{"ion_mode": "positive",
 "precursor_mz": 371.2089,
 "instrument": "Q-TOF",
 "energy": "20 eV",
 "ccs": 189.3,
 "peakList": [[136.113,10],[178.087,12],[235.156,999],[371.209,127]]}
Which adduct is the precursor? [M+H]+. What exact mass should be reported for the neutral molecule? 370.2005. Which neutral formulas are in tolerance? C20H26N4O3 (+3.1 ppm), C20H26F4N2 (-4.3 ppm), C15H35ClN4S2 (+6.6 ppm), C25H26N2O (-7.8 ppm); 54 CHNOPSFCl formulas within 10 ppm. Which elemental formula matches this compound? C20H26N4O3. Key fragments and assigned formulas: 235.156 C12H19N4O+. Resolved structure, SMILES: COc1ccc2c(c1)OCCN(C(=O)c1nnn(CC3CCCC3)c1C)C2.
